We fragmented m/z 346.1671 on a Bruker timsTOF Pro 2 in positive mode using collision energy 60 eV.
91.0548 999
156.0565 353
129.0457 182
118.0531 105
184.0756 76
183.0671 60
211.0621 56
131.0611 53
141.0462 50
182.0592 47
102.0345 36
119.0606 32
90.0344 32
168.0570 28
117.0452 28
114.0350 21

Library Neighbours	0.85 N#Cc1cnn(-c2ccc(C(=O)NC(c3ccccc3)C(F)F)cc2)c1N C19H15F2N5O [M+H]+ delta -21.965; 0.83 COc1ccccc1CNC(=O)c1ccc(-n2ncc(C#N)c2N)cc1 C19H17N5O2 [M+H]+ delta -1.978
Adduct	[M+H]+
Formula	C20H19N5O
Diagnostic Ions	91.0548 = benzyl/tropylium
Smiles	O=C(NCC(C)c1ccccc1)c1ccc(-n2ncc(C#N)c2N)cc1
